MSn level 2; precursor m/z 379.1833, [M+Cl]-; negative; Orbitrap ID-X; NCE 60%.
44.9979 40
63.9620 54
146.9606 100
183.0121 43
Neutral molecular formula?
C17H32N2O3S
Annotated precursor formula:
C17H32ClN2O3S-
Fragment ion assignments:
63.9620 O2S-
Q: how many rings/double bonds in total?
3
Give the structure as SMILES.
CCCCC1CCC(CNC(=O)NCC2CCS(=O)(=O)C2)CC1
